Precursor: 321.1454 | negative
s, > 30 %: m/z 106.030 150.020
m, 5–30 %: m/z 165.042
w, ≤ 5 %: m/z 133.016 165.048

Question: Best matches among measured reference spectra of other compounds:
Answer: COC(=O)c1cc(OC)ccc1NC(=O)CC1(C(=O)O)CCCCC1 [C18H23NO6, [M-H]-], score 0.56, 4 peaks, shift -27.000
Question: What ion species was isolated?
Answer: [M-H]-
Question: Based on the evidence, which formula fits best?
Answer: C16H22N2O5
Question: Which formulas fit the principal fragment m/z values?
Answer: 165.042 C8H7NO3-; 106.030 C6H4NO-
Question: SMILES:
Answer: COC(=O)c1ccc(NC(=O)N(C)C2(CO)CCC2)c(OC)c1
Question: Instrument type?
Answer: Bruker timsTOF Pro 2
Question: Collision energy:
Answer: 60 eV
Question: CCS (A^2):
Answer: 180.6
